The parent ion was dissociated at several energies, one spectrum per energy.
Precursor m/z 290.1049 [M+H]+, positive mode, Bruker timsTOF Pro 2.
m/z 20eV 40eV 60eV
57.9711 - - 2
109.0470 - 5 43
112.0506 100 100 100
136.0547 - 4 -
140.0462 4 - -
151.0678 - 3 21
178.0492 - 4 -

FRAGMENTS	151.0678 C8H8FN2+; 112.0506 C4H6N3O+
FORMULA	C13H12FN5O2
SMILES	Cc1ccc(-c2noc(Cn3ncn(C)c3=O)n2)cc1F
NAME	1-{[3-(3-fluoro-4-methylphenyl)-1,2,4-oxadiazol-5-yl]methyl}-4-methyl-4,5-dihydro-1H-1,2,4-triazol-5-one
